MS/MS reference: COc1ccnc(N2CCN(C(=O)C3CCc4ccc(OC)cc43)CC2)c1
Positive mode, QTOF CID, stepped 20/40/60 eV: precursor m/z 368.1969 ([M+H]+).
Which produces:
No.,M/Z,Relative
1,368.197,100
2,218.118,2
3,194.129,48
4,192.113,2
5,177.103,3
6,151.087,44
7,147.081,96
8,132.057,7
9,131.050,2
10,125.071,4
11,119.086,4
12,117.070,7
13,115.055,8
14,108.046,3
15,107.049,5
16,91.055,23
